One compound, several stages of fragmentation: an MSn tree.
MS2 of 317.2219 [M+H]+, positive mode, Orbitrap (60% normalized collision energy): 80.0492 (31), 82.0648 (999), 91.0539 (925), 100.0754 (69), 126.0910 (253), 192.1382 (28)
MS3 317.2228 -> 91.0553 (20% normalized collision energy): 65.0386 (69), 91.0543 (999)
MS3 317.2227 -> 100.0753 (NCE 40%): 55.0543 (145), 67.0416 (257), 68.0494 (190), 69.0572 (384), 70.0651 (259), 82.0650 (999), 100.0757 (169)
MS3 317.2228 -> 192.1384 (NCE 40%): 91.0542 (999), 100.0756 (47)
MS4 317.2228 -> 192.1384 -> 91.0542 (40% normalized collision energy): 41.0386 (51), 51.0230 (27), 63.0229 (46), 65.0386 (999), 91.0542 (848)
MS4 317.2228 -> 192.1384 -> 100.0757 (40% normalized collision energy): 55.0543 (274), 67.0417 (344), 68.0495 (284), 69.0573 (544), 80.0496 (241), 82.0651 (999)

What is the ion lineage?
C19H29N2O2+ -(C14H19NO)-> C5H10NO+
C19H29N2O2+ -(C7H11NO)-> C12H18NO+ -(C5H11NO)-> C7H7+
C19H29N2O2+ -(C7H11NO)-> C12H18NO+ -(C7H8)-> C5H10NO+
1. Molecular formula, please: C19H28N2O2
2. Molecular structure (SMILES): O=C(CCC1CCNC1)N1CCC(COCc2ccccc2)C1
